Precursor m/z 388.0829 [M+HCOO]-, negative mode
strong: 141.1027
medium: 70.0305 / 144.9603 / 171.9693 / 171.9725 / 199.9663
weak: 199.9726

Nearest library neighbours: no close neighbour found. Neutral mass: 343.0854. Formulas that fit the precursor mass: C13H14F5NO4 (+1.2 ppm), C12H23FNO3PS2 (+1.7 ppm), C15H19Cl2N3O2 (-2.1 ppm), C12H22ClNO6S (-2.7 ppm), C11H15Cl2N9 (+5.7 ppm); 88 CHNOPSFCl formulas within 10 ppm. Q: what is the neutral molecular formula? C15H19Cl2N3O2. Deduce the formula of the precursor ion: C16H20Cl2N3O4-. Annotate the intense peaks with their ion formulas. 171.9725 C7H4Cl2N-; 141.1027 C7H13N2O-; 70.0305 C3H4NO-. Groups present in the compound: lactam, urea, benzene ring, piperazine, aryl chloride. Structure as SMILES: CC(C)N1CCN(C(=O)NCc2ccc(Cl)c(Cl)c2)CC1=O. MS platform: Bruker timsTOF Pro 2. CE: 40 eV. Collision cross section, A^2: 191.4.
